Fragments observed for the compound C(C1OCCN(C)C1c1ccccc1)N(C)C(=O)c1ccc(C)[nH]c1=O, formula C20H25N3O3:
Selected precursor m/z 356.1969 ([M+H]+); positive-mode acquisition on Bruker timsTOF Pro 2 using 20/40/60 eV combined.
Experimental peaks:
108.047 15 C6H6NO+
136.039 100 C7H6NO2+
145.084 12
146.097 14 C10H12N+
163.077 13
179.083 11 C9H11N2O2+
221.165 15 C13H21N2O+
